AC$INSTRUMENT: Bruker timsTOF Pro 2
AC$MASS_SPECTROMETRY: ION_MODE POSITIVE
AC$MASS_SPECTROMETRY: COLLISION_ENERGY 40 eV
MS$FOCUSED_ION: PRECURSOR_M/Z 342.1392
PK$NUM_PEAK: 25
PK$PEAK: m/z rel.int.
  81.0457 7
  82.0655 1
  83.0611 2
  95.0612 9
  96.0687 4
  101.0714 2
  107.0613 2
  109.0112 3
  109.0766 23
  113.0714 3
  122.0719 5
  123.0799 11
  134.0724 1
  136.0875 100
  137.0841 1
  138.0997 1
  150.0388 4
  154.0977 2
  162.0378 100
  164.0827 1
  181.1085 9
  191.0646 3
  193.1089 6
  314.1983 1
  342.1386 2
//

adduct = [M+H]+
formula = C17H19N5OS
fragments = 181.1085 C8H13N4O+; 162.0378 C9H8NS+; 136.0875 C7H10N3+; 109.0766 C6H9N2+; 95.0612 C5H7N2+
groups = amide, tertiary amine, benzene ring, imidazole, thiazole
smiles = O=C(CN1CCn2cncc2C1)NCCc1nc2ccccc2s1
